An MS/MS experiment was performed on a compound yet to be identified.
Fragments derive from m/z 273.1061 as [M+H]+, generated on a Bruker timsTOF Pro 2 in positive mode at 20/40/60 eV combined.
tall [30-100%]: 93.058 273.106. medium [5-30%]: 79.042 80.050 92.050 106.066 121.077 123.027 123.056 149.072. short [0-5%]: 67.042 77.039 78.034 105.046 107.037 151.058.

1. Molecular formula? C15H16N2OS
2. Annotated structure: Cc1ccc(SCCNC(=O)c2ccncc2)cc1
